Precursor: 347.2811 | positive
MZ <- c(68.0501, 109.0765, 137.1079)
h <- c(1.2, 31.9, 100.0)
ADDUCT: [M+H]+
NEUTRAL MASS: 346.2733
FORMULA: C20H34N4O
PRECURSOR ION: C20H35N4O+
SMILES: c1(CN2CCC(NC(=O)CC3CCCC3)CC2)c(C)nn(CC)c1C
INSTRUMENT: Bruker timsTOF Pro 2
COLLISION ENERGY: 20/40/60 eV combined
CCS: 190.8
